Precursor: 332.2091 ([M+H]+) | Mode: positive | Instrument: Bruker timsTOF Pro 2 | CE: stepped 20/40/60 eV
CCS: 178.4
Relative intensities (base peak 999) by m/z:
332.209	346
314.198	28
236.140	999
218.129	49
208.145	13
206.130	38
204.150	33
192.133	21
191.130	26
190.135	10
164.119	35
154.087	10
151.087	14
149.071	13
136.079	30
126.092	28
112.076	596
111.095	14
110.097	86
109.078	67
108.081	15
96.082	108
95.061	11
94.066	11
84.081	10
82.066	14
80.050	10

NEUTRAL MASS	331.2008
PRECURSOR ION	C17H26N5O2+
FRAGMENTS	236.140 C12H18N3O2+, 112.076 C6H10NO+, 110.097 C7H12N+, 109.078 C6H9N2+, 96.082 C6H10N+
FORMULA	C17H25N5O2
SMILES	Cn1nccc1CCN1CCCC(O)(Cc2nc(C3CC3)no2)C1
